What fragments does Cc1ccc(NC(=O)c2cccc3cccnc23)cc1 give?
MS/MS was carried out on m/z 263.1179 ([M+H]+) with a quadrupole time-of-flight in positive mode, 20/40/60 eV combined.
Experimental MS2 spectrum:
above 30% of base peak: 128.050,156.045 | 5-30%: 77.039,101.039,245.108,263.118 | below 5%: 75.023,91.054,102.037
CCS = 161.0
